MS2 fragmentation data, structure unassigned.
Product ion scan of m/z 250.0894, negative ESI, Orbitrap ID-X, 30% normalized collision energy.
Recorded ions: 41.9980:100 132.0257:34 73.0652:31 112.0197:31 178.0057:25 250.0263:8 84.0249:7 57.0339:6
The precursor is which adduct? [M-H]-. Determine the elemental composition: C10H15F2NO4. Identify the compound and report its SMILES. O=C(NCC1C(C(=O)O)C1(F)F)OC(C)(C)C.
